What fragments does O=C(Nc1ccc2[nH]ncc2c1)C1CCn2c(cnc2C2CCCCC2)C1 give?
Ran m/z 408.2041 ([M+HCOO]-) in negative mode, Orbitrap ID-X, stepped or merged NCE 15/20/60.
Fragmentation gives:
67.018:21[C4H3O-] 131.048:4[C7H5N3-] 132.056:65[C7H6N3-] 158.035:3[C8H4N3O-] 175.123:3[C11H15N2-] 200.082:6[C11H10N3O-] 229.134:3[C14H17N2O-] 362.198:100[C21H24N5O-]
